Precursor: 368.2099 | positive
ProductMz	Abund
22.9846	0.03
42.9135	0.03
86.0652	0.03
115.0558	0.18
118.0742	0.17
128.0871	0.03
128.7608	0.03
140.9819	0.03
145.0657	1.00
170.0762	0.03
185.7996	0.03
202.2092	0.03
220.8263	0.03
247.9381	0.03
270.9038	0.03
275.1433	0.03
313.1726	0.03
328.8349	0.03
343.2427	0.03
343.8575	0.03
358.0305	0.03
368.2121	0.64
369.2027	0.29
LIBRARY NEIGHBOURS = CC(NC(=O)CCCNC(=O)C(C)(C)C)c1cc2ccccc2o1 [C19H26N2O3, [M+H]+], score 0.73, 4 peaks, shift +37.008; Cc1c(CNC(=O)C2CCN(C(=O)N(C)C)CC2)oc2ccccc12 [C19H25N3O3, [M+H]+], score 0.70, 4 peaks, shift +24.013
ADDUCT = [M+H]+
FORMULA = C20H25N5O2
FRAGMENTS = 145.0657 C10H9O+; 115.0558 C9H7+
SMILES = CN(Cc1cc(=O)[nH]c(N)n1)C1CCN(C(=O)c2ccc3c(c2)CCC3)C1
INSTRUMENT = Bruker timsTOF Pro 2
COLLISION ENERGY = 20/40/60 eV combined
CCS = 188.3
